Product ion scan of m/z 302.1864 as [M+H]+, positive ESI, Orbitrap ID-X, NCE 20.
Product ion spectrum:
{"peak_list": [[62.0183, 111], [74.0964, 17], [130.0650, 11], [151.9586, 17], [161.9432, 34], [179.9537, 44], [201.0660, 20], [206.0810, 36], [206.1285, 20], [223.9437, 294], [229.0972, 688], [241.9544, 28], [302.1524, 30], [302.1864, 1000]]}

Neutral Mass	301.1790
Formula	C17H23N3O2
Rdbe	8
Groups	amide, tertiary amine, benzene ring
Smiles	CCN(CC)CCCNC(=O)c1cc(-c2ccccc2)on1
Name	N-[3-(diethylamino)propyl]-5-phenyl-3-isoxazolecarboxamide
